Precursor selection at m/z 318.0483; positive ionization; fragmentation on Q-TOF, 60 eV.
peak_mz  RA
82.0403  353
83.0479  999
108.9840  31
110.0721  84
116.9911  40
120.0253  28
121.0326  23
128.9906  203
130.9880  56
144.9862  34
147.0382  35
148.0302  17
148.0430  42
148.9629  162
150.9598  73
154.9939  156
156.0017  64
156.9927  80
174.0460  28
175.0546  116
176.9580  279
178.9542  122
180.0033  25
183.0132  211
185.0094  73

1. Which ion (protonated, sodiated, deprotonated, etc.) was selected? [M+H]+
2. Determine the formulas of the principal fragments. 176.9580 C6H3ClFOS+; 148.9629 C5H3ClFS+; 128.9906 C6H3ClF+; 108.9840 C6H2Cl+; 82.0403 C3H4N3+
3. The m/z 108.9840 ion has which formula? C6H2Cl+
4. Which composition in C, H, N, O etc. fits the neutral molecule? C12H13ClFN3O2S
5. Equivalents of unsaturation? 7
6. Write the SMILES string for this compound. CC(C)n1ccc(NS(=O)(=O)c2ccc(F)cc2Cl)n1
